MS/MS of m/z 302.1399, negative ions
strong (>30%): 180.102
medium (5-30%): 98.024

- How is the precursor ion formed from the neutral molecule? [M-H]-
- Formula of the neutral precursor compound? C17H21NO4
- SMILES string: CC(O)(CNC(=O)C1CC=CCC1)c1ccc2c(c1)OCO2
- MS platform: Orbitrap ID-X
- CE: NCE 30
